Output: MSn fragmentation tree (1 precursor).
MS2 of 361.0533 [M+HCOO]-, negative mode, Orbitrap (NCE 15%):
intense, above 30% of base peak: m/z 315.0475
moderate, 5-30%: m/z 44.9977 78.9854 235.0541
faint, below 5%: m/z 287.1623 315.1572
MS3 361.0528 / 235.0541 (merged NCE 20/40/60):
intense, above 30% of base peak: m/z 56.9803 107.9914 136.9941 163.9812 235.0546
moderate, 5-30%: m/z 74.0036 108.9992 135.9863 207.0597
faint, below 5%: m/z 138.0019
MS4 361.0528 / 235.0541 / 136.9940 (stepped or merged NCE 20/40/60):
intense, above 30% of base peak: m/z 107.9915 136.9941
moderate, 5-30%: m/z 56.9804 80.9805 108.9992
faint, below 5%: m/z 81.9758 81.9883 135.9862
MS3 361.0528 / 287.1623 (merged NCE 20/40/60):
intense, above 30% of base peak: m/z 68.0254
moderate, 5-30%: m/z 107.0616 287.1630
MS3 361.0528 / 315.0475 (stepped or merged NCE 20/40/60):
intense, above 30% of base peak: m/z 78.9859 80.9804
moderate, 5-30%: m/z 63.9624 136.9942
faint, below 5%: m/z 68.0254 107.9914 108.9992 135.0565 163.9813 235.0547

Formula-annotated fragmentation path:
C13H17N2O6S2-, minus C2H6O4S gives C11H11N2O2S-, minus C5H8NO gives C6H3NOS-
C13H17N2O6S2-, minus CH2O2 gives C12H15N2O4S2-
Question: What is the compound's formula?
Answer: C12H16N2O4S2
Question: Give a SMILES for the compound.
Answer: CS(=O)(=O)c1cc(C(=O)NCC(=O)N2CCCC2)cs1
Question: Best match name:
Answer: 5-methanesulfonyl-N-[2-oxo-2-(pyrrolidin-1-yl)ethyl]thiophene-3-carboxamide
